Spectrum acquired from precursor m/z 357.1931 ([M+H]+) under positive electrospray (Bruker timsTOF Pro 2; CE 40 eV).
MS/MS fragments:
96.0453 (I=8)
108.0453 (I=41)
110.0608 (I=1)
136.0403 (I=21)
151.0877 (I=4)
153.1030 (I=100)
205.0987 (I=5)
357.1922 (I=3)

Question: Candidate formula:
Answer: C19H24N4O3
Question: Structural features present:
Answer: amide; tertiary amine; pyridine; pyrrolidine
Question: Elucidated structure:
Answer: CN(C)Cc1cc(OC2CCN(C(=O)c3cccc(=O)n3C)C2)ccn1
